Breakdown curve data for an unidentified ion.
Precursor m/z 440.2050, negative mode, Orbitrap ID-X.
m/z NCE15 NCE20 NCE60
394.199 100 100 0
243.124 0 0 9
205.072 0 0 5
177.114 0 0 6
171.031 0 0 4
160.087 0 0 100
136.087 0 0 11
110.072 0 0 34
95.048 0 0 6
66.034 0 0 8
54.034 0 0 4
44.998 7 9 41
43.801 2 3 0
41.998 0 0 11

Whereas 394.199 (C20H24N7O2-) is the most intense fragment under gentle conditions, 160.087 (C9H10N3-) prevails under harsh ones.
Adduct: [M+HCOO]-
Fragments: 394.199 C20H24N7O2-; 160.087 C9H10N3-; 136.087 C7H10N3-; 110.072 C5H8N3-; 41.998 CNO-
Formula: C20H25N7O2
Smiles: Cc1cc(N2CCCC(NC(=O)c3cnc4c(cnn4C(C)C)c3)C2=O)n(C)n1
